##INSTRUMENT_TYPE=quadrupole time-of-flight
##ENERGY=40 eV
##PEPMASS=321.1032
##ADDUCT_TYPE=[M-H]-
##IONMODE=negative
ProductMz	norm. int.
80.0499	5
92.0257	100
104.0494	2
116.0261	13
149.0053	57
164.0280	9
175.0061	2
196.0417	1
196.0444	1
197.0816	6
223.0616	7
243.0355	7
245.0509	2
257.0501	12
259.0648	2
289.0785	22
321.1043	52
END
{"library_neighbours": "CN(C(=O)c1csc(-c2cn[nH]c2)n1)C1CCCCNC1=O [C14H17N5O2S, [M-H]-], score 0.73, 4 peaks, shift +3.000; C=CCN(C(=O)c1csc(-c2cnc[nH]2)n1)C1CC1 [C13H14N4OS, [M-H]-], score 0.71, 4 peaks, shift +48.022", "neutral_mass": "322.1100", "formula": "C14H18N4O3S", "smiles": "COCC1CC(OC)CN1C(=O)c1csc(-c2ncc[nH]2)n1"}
